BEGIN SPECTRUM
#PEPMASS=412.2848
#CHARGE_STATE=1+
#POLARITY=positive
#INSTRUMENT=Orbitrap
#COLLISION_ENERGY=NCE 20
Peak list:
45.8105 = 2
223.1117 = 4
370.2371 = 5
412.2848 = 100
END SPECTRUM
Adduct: [M+H]+
Neutral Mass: 411.2773
Candidate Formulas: C26H37NO3 (+0.4 ppm), C19H43ClN3O2P (-1.5 ppm), C20H43Cl2N3O (-1.9 ppm), C20H38N5O2P (+2.9 ppm); 16 CHNOPSFCl formulas within 5 ppm
Formula: C26H37NO3
Precursor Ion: C26H38NO3+
Fragments: 370.2371 C23H32NO3+, 223.1117 C16H15O+
Class: Diphenylmethanes
Smiles: CC(C)C(=O)Oc1ccc(CO)cc1C(CCN(C(C)C)C(C)C)c1ccccc1
Name: Fesoterodine
